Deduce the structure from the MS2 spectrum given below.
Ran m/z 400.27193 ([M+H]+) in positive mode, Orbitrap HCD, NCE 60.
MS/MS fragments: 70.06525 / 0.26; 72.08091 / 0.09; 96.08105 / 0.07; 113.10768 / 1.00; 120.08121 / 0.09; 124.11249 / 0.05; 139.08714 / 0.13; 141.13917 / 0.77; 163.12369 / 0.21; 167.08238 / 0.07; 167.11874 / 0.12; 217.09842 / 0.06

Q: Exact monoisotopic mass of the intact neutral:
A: 399.2634
Q: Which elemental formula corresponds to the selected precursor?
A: C22H34N5O2+
Q: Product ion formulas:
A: 163.12369 C10H15N2+, 141.13917 C8H17N2+, 139.08714 C7H11N2O+, 113.10768 C6H13N2+, 70.06525 C4H8N+
Q: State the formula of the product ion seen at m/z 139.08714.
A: C7H11N2O+
Q: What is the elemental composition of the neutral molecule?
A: C22H33N5O2
Q: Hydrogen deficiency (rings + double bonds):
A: 9
Q: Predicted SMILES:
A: O=C(CCNC(=O)N1CCC(N2CCCC2)C1)N1CCN(c2ccccc2)CC1
